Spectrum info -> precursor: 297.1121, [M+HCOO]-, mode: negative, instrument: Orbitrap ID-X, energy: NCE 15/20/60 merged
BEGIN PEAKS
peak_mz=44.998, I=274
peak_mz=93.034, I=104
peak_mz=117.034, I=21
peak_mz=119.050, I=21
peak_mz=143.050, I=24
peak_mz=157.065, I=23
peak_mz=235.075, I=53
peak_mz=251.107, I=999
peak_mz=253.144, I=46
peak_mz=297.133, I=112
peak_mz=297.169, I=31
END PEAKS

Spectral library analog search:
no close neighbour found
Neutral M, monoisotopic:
252.1150
Empirical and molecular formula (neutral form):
C17H16O2
Assign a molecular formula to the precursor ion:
C18H17O4-
Unsaturation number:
10
Into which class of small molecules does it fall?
Lignans, neolignans and related compounds
Resolved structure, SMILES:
C=CC(C=Cc1ccc(O)cc1)c1ccc(O)cc1
Record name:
(-)-nyasol
What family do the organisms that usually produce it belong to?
Asparagaceae
